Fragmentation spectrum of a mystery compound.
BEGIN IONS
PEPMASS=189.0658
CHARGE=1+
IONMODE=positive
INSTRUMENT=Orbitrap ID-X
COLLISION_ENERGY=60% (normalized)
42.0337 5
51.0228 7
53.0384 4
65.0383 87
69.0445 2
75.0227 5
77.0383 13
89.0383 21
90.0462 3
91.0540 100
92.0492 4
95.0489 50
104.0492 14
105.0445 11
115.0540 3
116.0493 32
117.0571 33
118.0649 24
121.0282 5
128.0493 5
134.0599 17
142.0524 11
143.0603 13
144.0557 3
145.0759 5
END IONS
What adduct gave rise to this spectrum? [M+H]+. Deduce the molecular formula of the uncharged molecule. C10H8N2O2. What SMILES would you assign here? O=C(O)c1cccc(-n2cccn2)c1. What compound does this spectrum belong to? 3-(1H-pyrazol-1-yl)benzoic acid.
